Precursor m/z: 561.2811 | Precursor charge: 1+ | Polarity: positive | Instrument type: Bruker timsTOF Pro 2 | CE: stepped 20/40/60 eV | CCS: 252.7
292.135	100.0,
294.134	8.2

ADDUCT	[2M+Na]+
FORMULA	C14H23NO2S
FRAGMENTS	292.135 C14H23NNaO2S+
